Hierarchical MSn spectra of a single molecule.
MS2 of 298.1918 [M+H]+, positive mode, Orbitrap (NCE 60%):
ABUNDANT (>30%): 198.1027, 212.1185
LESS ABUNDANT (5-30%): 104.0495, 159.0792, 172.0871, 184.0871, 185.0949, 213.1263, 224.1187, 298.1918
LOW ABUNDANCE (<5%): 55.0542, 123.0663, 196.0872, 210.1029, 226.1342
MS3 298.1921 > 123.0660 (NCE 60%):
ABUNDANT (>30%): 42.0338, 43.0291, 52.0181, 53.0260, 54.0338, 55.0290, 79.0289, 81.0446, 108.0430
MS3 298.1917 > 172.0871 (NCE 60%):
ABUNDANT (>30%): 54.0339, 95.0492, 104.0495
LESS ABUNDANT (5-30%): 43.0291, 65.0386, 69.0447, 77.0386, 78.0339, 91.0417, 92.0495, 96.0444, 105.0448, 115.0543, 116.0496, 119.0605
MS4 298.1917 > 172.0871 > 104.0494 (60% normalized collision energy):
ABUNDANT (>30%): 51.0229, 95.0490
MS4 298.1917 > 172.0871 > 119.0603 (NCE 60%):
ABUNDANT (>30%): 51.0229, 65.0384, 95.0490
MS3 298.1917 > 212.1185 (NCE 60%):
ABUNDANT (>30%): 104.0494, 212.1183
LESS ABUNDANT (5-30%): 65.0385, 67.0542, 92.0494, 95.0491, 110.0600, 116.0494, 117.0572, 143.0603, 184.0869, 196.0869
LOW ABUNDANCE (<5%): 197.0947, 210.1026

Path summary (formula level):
C18H24N3O+ -(C8H14O)-> C10H10N3+ -(C3H3N)-> C7H7N2+
C18H24N3O+ -(C5H10O)-> C13H14N3+
Chemical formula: C18H23N3O. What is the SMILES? c1ccc(-c2nnc3n2CCCCC3C2CCOCC2)cc1.
